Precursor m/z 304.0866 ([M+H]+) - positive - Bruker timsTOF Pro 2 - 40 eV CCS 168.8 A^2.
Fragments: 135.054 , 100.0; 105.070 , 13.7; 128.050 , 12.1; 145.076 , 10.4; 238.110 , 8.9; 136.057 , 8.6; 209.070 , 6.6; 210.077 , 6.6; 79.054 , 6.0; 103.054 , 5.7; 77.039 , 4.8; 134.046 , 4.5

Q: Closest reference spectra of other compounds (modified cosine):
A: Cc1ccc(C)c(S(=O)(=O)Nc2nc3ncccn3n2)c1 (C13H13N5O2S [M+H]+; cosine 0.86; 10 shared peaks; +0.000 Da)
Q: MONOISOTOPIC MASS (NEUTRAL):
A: 303.0790
Q: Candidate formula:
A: C13H13N5O2S
Q: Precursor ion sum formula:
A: C13H14N5O2S+
Q: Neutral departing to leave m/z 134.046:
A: C8H10O2S
Q: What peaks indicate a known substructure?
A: 77.039 = phenyl
Q: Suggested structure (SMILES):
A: S(=O)(=O)(Nc1nc2ncccn2n1)c1ccc(CC)cc1
